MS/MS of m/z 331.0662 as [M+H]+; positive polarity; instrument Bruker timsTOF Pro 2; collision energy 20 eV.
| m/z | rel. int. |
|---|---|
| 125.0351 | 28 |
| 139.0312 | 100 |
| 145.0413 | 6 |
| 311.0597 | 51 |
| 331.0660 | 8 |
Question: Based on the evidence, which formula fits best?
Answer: C14H13ClF2N2O3
Question: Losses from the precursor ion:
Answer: FH (hydrogen fluoride) to 311.0597
Question: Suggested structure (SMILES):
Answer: Cc1cccc(CC(=O)Nc2c(OC(F)F)noc2C)c1Cl
